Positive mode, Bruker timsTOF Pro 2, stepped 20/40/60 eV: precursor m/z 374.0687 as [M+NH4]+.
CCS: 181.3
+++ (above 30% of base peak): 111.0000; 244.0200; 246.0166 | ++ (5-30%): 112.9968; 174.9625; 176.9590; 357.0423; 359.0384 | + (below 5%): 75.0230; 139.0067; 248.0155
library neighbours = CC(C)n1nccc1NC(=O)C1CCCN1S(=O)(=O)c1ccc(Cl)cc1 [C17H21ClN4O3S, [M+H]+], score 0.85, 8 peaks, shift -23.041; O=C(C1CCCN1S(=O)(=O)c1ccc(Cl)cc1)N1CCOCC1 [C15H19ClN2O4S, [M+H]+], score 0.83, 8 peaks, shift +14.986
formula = C13H13ClN4O4S
neutral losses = H3N (ammonia from the adduct) to 357.0423
smiles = O=S(=O)(c1cccc(Cl)c1)N1CCCC1c1nc(C(N)=O)no1
